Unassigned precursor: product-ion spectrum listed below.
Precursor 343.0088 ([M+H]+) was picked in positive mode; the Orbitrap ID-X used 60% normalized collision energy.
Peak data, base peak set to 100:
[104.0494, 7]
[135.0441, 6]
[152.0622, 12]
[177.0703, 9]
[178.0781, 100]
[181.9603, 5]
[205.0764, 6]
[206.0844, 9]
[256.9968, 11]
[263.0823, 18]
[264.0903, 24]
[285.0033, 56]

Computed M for [M+H]+: 343.0088 - 1.0073 = 342.0015
Elemental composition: C16H11BrN2O2, +3.3 ppm, RDBE 12.
Peak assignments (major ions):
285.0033 C14H10BrN2+, loss of C2H2O2
264.0903 C16H12N2O2+, loss of a bromine radical (Br)
263.0823 C16H11N2O2+, loss of hydrogen bromide (BrH)
206.0844 C14H10N2+, loss of C2H2BrO2
205.0764 C14H9N2+, loss of C2H3BrO2
Fragment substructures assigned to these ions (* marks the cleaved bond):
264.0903 *c1cccc(-c2cc(-c3ccc4c(c3)OCO4)[nH]n2)c1
263.0823 *c1cccc(-c2cc(-c3ccc4c(c3)OCO4)[nH]n2)c1
Likely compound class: Pyrazoles
Hence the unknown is Brc1cccc(-c2cc(-c3ccc4c(c3)OCO4)[nH]n2)c1, corresponding to C16H11BrN2O2.
